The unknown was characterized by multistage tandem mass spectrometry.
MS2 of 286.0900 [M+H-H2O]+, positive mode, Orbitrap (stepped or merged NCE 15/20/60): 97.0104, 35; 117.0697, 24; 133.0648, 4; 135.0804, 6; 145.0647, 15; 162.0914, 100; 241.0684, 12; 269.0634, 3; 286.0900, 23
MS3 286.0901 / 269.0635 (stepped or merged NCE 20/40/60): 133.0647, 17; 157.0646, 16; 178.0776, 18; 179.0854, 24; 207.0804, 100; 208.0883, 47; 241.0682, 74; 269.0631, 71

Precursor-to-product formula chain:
C16H16NO2S+, minus H3N gives C16H13O2S+
formula: C16H17NO3S
smiles: C1COc2ccc(C(O)CNC(=O)Cc3ccsc3)cc21
